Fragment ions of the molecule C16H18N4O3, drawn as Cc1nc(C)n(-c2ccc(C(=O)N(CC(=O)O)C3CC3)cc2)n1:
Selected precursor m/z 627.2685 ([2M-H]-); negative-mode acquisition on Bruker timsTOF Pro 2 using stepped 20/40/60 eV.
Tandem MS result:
172.0886:10 214.0996:4 241.1459:7 267.1248:5 269.1407:21 313.1297:100
Collision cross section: 249.2
